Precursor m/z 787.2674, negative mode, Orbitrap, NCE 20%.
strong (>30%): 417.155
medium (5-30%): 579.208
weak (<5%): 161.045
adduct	[M+HCOO]-
formula	C34H46O18
fragments	579.208 C28H35O13-; 417.155 C22H25O8-
np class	Shikimates and Phenylpropanoids / Lignans / Furofuranoid lignans
groups	alcohol; methoxy; glycoside; benzene ring
smiles	C(O)C1OC(Oc2c(OC)cc(C3OCC4C(c5cc(OC)c(OC6OC(CO)C(O)C(O)C6O)c(OC)c5)OCC34)cc2OC)C(O)C(O)C1O
name	Liriodendrin
reported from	Eleutherococcus senticosus, Viscum album, among others
